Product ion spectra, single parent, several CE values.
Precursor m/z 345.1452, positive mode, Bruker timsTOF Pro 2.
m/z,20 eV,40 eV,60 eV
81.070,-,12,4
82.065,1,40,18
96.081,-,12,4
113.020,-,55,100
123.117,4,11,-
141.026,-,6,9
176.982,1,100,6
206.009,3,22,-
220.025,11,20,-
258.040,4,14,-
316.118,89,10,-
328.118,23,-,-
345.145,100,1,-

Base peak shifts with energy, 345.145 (C16H23F2N2O2S+) first, then 113.020 (C6H3F2+) at the top of the ramp.
adduct	[M+H]+
formula	C16H22F2N2O2S
smiles	CC1(C)CNC1C1CCN(S(=O)(=O)c2cc(F)cc(F)c2)CC1
name	1-(3,5-difluorobenzenesulfonyl)-4-(3,3-dimethylazetidin-2-yl)piperidine
